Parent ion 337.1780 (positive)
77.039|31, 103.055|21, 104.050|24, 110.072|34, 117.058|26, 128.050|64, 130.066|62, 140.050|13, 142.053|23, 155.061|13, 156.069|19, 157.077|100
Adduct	[M+H]+
Neutral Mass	336.1699
Candidate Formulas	C16H29ClO5 (+1.1 ppm), C10H22ClFN10 (+1.7 ppm), C18H20N6O (+2.6 ppm), C23H22F2 (+5.3 ppm), C19H25FO4 (-8.8 ppm); 39 CHNOPSFCl formulas within 10 ppm
Formula	C18H20N6O
Fragments	157.077 C10H9N2+; 128.050 C9H6N+; 110.072 C5H8N3+
Diagnostic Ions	77.039 = phenyl
Smiles	CCc1nnc2n1CCN(C(=O)Cc1cnn(-c3ccccc3)c1)C2
Name	1-{3-ethyl-5H,6H,7H,8H-[1,2,4]triazolo[4,3-a]pyrazin-7-yl}-2-(1-phenyl-1H-pyrazol-4-yl)ethan-1-one
Instrument	Bruker timsTOF Pro 2
Collision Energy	60 eV
Ccs	172.7
